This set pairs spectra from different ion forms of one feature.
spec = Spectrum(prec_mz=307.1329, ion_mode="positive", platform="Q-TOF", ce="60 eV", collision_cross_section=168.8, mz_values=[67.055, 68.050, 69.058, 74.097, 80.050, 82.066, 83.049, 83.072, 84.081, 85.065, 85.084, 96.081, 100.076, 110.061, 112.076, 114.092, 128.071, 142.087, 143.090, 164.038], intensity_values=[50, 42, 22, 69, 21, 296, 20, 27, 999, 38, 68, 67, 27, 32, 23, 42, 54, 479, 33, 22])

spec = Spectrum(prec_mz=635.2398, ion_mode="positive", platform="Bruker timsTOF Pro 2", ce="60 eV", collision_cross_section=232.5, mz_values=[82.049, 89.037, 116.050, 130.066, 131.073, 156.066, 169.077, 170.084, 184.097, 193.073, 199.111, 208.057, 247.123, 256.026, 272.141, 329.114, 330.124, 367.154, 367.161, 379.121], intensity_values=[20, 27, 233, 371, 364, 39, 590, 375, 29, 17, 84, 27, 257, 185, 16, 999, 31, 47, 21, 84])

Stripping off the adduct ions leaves 306.1256 from 307.1329 as [M+H]+, 306.1253 from 635.2398 as [2M+Na]+.
FORMULA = C12H22N2O5S
FRAGMENTS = from the [2M+Na]+ precursor, 329.114 C12H22N2NaO5S+, 256.026 C8H11NNaO5S+, 156.066 C7H10NO3+
SMILES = CCN(CC)S(=O)(=O)CC(=O)N1CCC(C)(C(=O)O)C1
